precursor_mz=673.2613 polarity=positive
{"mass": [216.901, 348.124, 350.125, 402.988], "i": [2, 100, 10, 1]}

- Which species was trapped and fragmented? [2M+Na]+
- Exact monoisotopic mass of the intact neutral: 325.1348
- Assigned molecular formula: C16H23NO4S
- Assign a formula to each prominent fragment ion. 348.124 C16H23NNaO4S+
- Unsaturation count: 6
- MS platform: Bruker timsTOF Pro 2
- Which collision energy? 60 eV
- CCS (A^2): 281.5
